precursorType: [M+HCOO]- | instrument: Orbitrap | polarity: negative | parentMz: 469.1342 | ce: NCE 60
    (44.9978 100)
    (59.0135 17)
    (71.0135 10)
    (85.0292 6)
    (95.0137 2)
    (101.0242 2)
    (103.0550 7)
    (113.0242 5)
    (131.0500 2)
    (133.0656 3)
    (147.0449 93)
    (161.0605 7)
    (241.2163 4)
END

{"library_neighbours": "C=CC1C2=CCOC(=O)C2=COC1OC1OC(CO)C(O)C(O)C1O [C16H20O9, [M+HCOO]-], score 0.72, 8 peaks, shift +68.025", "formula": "C20H24O10", "rdbe": "9"}
